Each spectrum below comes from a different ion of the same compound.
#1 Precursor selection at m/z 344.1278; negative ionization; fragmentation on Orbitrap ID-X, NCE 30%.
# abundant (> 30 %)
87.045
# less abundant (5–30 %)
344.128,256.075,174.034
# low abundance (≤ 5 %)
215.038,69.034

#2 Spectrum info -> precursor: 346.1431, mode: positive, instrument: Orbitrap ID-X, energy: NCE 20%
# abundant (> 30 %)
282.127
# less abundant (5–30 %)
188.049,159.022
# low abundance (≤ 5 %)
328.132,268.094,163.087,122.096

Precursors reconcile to 345.1351 from 344.1278 as [M-H]-; 345.1358 from 346.1431 as [M+H]+.
Assigned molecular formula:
C14H23N3O5S
Exercise: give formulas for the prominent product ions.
from the [M-H]- precursor, 256.075 C10H14N3O3S-; 215.038 C9H11O4S-; 174.034 C5H8N3O2S-; 87.045 C4H7O2-; 69.034 C4H5O-
Suggested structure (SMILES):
CCn1cc(S(=O)(=O)N2CCC(O)(C(C)(C)C(=O)O)CC2)cn1
Name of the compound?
2-{1-[(1-ethyl-1H-pyrazol-4-yl)sulfonyl]-4-hydroxypiperidin-4-yl}-2-methylpropanoic acid
